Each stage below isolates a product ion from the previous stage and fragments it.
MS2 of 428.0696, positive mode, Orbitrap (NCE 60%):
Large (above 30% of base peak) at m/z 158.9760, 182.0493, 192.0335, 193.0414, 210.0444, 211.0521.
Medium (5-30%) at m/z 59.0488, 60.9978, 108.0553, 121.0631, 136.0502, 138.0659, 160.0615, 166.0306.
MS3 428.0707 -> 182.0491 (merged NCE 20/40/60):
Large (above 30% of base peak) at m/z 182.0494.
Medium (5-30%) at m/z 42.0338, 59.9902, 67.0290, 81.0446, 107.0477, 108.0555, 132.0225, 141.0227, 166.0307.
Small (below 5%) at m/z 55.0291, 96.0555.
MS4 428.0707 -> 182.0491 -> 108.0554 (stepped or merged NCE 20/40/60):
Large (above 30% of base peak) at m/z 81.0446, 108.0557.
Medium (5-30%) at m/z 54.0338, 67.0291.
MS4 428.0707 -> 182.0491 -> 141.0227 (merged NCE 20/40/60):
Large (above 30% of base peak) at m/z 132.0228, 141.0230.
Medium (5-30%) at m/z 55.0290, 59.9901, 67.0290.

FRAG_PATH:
C17H20Cl2N5O2S+ -(C11H12Cl2O2)-> C6H8N5S+ -(CH2N2S)-> C5H6N3+
C17H20Cl2N5O2S+ -(C11H12Cl2O2)-> C6H8N5S+ -(C2H3N)-> C4H5N4S+
- Name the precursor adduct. [M+H]+
- State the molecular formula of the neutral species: C17H19Cl2N5O2S
- Propose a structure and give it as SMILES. c1(-c2nnc(SCc3ccc(Cl)cc3Cl)n2CCOC)cn(C)nc1OC
